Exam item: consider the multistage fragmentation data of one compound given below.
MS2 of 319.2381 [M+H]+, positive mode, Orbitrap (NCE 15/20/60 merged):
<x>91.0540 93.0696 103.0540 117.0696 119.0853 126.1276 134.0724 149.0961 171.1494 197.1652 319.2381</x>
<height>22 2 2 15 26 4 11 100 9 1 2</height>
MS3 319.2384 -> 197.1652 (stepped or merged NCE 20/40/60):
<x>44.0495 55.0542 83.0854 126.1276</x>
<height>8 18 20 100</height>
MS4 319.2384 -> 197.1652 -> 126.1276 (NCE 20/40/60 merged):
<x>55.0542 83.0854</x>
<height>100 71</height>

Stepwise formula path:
C19H31N2O2+ -(C8H10O)-> C11H21N2O+ -(C3H5NO)-> C8H16N+
Q: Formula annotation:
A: C19H30N2O2
Q: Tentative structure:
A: COc1ccc(C)cc1C(C)NC(=O)C(N)CC1CCCCC1
